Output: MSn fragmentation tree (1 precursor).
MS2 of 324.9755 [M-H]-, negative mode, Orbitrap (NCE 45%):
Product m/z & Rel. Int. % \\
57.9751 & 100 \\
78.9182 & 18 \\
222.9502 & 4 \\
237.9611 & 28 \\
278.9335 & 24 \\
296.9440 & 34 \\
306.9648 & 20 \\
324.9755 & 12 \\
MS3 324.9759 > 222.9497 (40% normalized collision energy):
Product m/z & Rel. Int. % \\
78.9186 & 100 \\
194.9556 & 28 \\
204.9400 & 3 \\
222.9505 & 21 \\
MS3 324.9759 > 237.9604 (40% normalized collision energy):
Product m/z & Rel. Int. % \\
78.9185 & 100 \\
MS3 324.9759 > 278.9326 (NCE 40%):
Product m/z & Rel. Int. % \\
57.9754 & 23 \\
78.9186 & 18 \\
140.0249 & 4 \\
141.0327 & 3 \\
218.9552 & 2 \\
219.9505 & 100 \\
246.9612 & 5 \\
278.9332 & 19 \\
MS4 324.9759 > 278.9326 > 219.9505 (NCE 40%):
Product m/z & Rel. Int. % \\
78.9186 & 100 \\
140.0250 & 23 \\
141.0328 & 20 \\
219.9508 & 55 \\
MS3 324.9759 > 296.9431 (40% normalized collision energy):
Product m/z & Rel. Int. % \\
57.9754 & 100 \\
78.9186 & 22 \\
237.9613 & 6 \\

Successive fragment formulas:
C11H10BrN4OS- -(C2H6O)-> C9H4BrN4S- -(CHNS)-> C8H3BrN3-
C11H10BrN4OS- -(C2H4)-> C9H6BrN4OS-
{"formula": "C11H11BrN4OS", "smiles": "[nH]1nc(-c2cc(Br)ccc2N)c(=O)nc1SCC"}
